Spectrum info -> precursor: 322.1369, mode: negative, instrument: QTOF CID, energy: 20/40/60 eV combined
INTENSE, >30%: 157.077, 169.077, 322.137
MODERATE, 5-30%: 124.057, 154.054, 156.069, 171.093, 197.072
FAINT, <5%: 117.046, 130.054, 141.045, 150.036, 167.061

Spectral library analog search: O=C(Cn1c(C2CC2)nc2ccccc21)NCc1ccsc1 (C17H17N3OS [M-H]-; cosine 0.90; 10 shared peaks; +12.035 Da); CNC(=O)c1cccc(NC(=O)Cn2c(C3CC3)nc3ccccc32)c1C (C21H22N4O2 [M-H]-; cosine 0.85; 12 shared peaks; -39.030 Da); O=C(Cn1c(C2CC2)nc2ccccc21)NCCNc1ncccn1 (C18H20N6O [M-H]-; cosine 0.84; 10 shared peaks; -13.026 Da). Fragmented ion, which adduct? [M-H]-. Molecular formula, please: C19H18FN3O. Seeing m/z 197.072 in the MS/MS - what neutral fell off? C7H8FN. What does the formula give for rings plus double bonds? 12. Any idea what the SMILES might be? C(=O)(Cn1c(C2CC2)nc2ccccc21)Nc1cccc(F)c1C.
